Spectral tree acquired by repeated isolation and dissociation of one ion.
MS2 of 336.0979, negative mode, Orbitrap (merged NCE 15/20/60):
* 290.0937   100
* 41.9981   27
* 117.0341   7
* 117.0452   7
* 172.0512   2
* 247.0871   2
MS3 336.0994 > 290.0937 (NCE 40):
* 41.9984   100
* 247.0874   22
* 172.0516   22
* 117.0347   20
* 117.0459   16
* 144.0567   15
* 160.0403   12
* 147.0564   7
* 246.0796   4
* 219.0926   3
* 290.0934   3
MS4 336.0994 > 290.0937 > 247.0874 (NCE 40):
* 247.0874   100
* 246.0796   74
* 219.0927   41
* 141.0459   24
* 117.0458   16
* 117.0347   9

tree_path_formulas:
C18H14N3O4- -(CH2O2)-> C17H12N3O2- -(CHNO)-> C16H11N2O-
- How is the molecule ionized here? [M+HCOO]-
- What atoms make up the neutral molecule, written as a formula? C17H13N3O2
- Inferred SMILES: O=C(NCc1nc2ccccc2[nH]1)c1coc2ccccc12
